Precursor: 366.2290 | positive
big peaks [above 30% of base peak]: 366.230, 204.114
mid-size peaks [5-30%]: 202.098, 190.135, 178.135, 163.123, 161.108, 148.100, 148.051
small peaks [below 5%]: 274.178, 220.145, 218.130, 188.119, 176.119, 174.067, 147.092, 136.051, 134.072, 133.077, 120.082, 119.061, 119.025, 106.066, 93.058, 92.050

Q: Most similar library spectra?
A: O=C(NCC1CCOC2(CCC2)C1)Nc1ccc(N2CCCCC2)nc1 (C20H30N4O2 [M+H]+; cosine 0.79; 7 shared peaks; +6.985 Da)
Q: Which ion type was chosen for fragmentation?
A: [M+H]+
Q: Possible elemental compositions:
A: C21H27N5O (+0.4 ppm), C13H31N7O3S (+2.2 ppm), C14H32N5O4P (+6.9 ppm), C17H33ClFN3O2 (-7.7 ppm), C18H31N5OS (-8.8 ppm); 24 CHNOPSFCl formulas within 10 ppm
Q: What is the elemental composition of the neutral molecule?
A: C21H27N5O
Q: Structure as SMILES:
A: c1cc(NC(=O)CN(Cc2ccncc2)C2CC2)cnc1N1CCCCC1
Q: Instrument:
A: Bruker timsTOF Pro 2
Q: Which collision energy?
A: 20/40/60 eV combined
Q: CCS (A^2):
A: 188.8
